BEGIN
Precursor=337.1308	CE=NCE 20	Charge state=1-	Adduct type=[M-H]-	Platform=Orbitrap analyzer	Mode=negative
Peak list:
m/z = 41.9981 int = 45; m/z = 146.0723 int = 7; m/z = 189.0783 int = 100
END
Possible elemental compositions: C18H18N4O3 (+0.6 ppm), C12H23ClF4N2O2 (-1.0 ppm), C11H18N10OS (-1.5 ppm); 27 CHNOPSFCl formulas within 5 ppm. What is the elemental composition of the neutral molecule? C18H18N4O3. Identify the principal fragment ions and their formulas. 189.0783 C9H9N4O-; 146.0723 C8H8N3-; 41.9981 CNO-. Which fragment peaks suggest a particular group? 41.9981 = cyanate. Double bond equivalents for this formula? 12. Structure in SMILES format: Cc1cc(C)n2ncc(C(=O)NCC(C(=O)O)c3ccccc3)c2n1.
